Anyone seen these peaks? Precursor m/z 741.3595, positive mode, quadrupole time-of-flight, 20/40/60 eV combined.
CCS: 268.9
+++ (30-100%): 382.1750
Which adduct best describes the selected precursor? [2M+Na]+
Formula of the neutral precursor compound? C19H25N3O4
Identify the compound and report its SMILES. Cc1cc(NC(=O)CN(C)C(=O)COc2ccc(C(C)(C)C)cc2)no1
Putative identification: 2-(4-tert-butylphenoxy)-N-methyl-N-{[(5-methyl-1,2-oxazol-3-yl)carbamoyl]methyl}acetamide
